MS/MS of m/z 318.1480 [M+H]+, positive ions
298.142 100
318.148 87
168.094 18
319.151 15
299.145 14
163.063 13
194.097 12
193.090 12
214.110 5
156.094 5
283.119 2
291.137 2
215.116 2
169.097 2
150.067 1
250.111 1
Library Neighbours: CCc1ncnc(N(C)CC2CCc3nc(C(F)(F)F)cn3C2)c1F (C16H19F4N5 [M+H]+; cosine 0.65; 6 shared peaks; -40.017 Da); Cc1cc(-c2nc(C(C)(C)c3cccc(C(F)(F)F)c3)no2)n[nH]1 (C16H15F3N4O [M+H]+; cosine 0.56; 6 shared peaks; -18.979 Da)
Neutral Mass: 317.1400
Formula: C14H16FN7O
Fragments: 298.142 C14H16N7O+, 168.094 C8H11FN3+, 163.063 C7H7N4O+
Groups: pyrimidine, aryl fluoride
Smiles: O=c1c2nnc(CN(C)c3ncnc(CC)c3F)n2ccn1C
Instrument: Bruker timsTOF Pro 2
Collision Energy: 20 eV
Ccs: 174.4
